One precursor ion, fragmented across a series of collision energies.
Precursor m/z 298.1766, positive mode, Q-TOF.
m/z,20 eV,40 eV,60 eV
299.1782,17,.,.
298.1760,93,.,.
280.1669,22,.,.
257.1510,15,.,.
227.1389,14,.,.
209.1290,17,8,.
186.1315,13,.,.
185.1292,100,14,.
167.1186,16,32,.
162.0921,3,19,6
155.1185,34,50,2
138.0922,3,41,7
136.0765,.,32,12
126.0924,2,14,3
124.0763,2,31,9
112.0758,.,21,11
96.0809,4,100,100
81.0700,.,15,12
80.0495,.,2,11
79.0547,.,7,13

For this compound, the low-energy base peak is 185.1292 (C9H17N2O2+) and the high-energy base peak is 96.0809 (C6H10N+).
{"adduct": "[M+H]+", "fragments": "280.1669 C14H22N3O3+, 227.1389 C11H19N2O3+, 209.1290 C11H17N2O2+, 185.1292 C9H17N2O2+, 167.1186 C9H15N2O+, 162.0921 C10H12NO+, 155.1185 C8H15N2O+, 138.0922 C8H12NO+", "formula": "C14H23N3O4", "smiles": "CNC(=O)CC1(O)CCCN(C(=O)C2CN(C(C)=O)C2)C1"}
